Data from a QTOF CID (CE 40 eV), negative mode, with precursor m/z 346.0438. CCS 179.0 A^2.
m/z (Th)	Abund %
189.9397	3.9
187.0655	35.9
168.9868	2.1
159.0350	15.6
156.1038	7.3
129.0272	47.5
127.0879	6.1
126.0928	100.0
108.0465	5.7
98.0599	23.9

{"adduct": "[M-H]-", "formula": "C15H19Cl2NO2S", "fragments": "159.0350 C6H9NO2S-, 156.1038 C8H14NO2-, 129.0272 C5H7NOS-, 126.0928 C7H12NO-, 108.0465 C6H6NO-, 98.0599 C5H8NO-", "groups": "amide, alcohol, thioether, benzene ring, aryl chloride", "smiles": "O=C(CSCc1ccc(Cl)cc1Cl)NC1(CCO)CCC1", "name": "2-{[(2,4-dichlorophenyl)methyl]sulfanyl}-N-[1-(2-hydroxyethyl)cyclobutyl]acetamide"}
